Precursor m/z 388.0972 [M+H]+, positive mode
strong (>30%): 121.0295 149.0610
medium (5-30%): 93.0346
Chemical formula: C18H17N3O5S. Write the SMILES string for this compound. CCOc1ccccc1C(=O)Oc1cc(N)n(S(=O)(=O)c2ccccc2)n1. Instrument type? Bruker timsTOF Pro 2. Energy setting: 20/40/60 eV combined. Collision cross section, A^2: 191.6.
